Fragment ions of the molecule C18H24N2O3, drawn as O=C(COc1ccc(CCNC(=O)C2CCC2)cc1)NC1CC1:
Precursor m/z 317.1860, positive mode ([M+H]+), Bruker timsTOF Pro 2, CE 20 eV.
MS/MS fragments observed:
strong (>30%): 218.1182 [C13H16NO2+] 235.1446 [C13H19N2O2+] 317.1864 [C18H25N2O3+]
medium (5-30%): 83.0490 [C5H7O+] 220.1327 [C13H18NO2+]
Collision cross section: 172.3
